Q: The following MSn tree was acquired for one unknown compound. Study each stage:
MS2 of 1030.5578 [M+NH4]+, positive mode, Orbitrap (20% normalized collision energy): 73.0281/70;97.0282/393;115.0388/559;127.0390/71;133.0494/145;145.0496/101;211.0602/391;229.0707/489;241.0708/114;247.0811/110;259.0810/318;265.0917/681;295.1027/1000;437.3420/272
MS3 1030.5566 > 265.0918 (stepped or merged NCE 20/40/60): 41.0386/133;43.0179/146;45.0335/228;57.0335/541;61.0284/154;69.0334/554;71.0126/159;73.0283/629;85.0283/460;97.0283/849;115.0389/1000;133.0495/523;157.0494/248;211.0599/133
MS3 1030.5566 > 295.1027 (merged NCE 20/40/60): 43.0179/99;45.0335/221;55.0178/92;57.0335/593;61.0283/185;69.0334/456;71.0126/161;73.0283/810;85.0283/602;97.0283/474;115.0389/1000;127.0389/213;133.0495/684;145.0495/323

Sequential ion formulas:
C51H84NO20+ -(C41H67NO12)-> C10H17O8+
C51H84NO20+ -(C40H65NO11)-> C11H19O9+
{"formula": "C51H80O20", "smiles": "C1(O)C(OC2CCC3(C)C(CCC4(C)C3CC=C3C5C(C)C(=C)CCC5(C(=O)O)CCC34C)C2(C)C)OC(COC2OCC(O)C(OC3OCC(O)C(O)C3O)C2O)C(OC2OCC(O)C(O)C2O)C1O"}
